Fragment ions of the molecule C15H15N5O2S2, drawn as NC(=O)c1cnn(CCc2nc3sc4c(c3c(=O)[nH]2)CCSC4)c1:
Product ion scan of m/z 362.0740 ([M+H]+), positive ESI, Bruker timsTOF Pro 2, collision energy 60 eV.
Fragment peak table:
97.011=8
124.022=3
125.005=11
152.017=100
154.009=4
164.017=3
205.044=20 C10H9N2OS+
251.029=6 C11H11N2OS2+
CCS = 185.1
